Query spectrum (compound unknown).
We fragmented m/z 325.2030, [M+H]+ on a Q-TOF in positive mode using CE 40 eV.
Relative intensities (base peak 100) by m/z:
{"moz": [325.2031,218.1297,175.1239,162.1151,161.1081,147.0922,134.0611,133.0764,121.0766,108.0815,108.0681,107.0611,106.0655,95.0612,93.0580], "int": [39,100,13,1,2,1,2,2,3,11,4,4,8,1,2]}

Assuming [M+H]+, subtracting the adduct gives 325.2030 - 1.0073 = 324.1957 Da for the neutral.
How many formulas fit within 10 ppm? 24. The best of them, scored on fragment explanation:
C16H25FN4O2 -1.3 ppm, 100%
C19H24N4O +2.2 ppm, 100%
C17H29N2O2P -2.9 ppm, 100%
Tied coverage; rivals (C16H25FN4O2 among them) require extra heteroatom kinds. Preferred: C19H24N4O, +2.2 ppm, RDBE 10.
Consistent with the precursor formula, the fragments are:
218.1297 C12H16N3O+, loss of C7H9N
175.1239 C11H15N2+, loss of C8H10N2O
108.0815 C7H10N+, loss of C12H15N3O
107.0611 C6H7N2+, loss of C13H18N2O
106.0655 C7H8N+, loss of C12H17N3O
Fragment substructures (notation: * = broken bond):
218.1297 *C(=O)NCC1CCN(c2ccncc2)CC1
175.1239 *CC1CCN(c2ccncc2)CC1
108.0815 *c1cc(CC)ccn1
106.0655 *c1cc(CC)ccn1
Spectrum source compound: CCc1ccnc(C(=O)NCC2CCN(c3ccncc3)CC2)c1, C19H24N4O.
